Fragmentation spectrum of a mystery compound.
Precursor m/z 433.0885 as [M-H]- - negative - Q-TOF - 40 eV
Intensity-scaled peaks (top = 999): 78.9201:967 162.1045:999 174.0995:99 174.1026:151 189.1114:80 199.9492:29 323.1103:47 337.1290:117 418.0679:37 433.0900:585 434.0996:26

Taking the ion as [M-H]-, the neutral mass is 433.0885 + 1.0073 = 434.0958 Da.
Allowing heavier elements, C19H23BrN4O3 fits at +1.0 ppm (RDBE 10).
Explaining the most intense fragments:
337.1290 C18H17N4O3-, loss of CH5Br
174.1026 C10H12N3-, loss of C9H10BrNO3
162.1045 C9H12N3-, loss of C10H10BrNO3
78.9201 Br-, loss of C19H22N4O3; bromide
Fragment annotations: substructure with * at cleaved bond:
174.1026 *CCC(CC*)c1n[nH]c(C2CC2)n1
Formula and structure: C19H23BrN4O3; [nH]1nc(C2CCN(C(=O)c3cc(OC)c(Br)c(OC)c3)CC2)nc1C1CC1
